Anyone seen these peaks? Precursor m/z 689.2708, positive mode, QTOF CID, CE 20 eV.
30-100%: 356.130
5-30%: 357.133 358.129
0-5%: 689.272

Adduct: [2M+Na]+
Neutral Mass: 333.1399
Formula: C18H23NO3S
Smiles: CC(C)(C)S(=O)CCNC(=O)COc1ccc2ccccc2c1
